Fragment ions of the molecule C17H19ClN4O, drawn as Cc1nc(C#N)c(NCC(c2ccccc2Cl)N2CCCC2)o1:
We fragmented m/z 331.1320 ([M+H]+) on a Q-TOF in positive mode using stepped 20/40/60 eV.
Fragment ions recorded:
72.081 (39%)[C4H10N+] 79.030 (28%)[C4H3N2+] 107.024 (27%)[C5H3N2O+] 154.042 (16%)[C8H9ClN+] 219.032 (21%) 251.095 (15%)
260.059 (24%)[C13H11ClN3O+] 331.132 (100%)[C17H20ClN4O+]
Ion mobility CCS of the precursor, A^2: 173.6
